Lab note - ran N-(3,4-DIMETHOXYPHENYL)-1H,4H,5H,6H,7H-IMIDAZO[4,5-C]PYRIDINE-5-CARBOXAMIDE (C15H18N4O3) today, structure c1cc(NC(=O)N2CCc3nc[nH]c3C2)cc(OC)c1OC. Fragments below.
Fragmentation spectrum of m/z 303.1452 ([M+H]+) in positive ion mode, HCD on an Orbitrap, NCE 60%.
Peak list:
(95.060 1000) C5H7N2+, (107.060 611) C6H7N2+, (80.049 439) C5H6N+, (83.060 201) C4H7N2+, (150.066 150) C7H8N3O+, (123.055 123), (124.087 118) C6H10N3+, (152.070 116) C8H10NO2+
